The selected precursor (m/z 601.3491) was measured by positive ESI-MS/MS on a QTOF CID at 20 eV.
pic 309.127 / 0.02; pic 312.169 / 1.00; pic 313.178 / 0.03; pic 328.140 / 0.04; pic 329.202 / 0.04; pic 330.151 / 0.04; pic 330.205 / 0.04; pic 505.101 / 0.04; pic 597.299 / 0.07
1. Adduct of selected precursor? [2M+Na]+
2. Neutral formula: C16H23N3O2
3. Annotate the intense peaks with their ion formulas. 312.169 C16H23N3NaO2+
